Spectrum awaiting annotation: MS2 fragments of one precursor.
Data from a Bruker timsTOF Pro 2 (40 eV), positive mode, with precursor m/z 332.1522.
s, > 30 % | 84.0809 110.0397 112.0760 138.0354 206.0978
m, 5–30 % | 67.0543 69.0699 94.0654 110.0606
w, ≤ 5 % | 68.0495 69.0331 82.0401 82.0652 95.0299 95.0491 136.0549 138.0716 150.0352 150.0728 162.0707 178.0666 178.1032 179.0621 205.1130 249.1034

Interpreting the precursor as [M+H]+ gives M = 332.1522 - 1.0073, i.e. 331.1449 Da.
formula_candidates=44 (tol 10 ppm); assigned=C16H18FN5O2; error=+1.4 ppm; rdbe=10
Working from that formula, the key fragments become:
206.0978 C12H13FNO+, loss of C4H6N4O
138.0354 C7H5FNO+, loss of C9H14N4O
112.0760 C6H10NO+, loss of C10H9FN4O
110.0397 C6H5FN+, loss of C10H14N4O2
84.0809 C5H10N+, loss of C11H9FN4O2; tetrahydropyridinium (piperidine type)
Bond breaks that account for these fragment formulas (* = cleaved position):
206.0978 *CCC(CC*)C(=O)Nc1cccc(F)c1
138.0354 *C(=O)Nc1cccc(F)c1
110.0397 *Nc1cccc(F)c1
84.0809 *C1CCN(*)CC1
The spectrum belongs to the C16H18FN5O2 compound C1CC(C(=O)Nc2cccc(F)c2)CCN1C(=O)Nc1cn[nH]c1.
Exact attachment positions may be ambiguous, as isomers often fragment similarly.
